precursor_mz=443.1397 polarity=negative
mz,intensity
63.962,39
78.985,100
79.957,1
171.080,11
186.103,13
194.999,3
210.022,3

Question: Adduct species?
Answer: [M+HCOO]-
Question: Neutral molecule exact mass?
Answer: 398.1413
Question: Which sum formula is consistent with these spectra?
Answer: C20H22N4O3S
Question: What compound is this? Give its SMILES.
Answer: c1ccccc1-c1c(C)nn(C)c1NC(=O)Nc1ccc(CS(C)(=O)=O)cc1
Question: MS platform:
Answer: Orbitrap ID-X
Question: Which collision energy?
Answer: NCE 60%
